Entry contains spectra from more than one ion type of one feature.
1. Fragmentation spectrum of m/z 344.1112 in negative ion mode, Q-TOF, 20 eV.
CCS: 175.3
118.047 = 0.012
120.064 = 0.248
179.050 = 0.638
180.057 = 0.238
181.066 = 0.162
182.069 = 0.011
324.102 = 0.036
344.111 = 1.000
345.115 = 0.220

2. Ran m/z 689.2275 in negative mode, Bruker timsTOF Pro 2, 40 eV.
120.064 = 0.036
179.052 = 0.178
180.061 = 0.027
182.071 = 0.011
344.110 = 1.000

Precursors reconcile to 345.1185 from 344.1112 as [M-H]-, 345.1174 from 689.2275 as [2M-H]-.
Elemental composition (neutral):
C19H17F2NO3
Fragment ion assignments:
from the [2M-H]- precursor, 344.110 C19H16F2NO3-, 120.064 C5H8F2N-
Candidate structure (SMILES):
O=C(O)c1ccccc1-c1ccccc1C(=O)N1CCCC(F)(F)C1
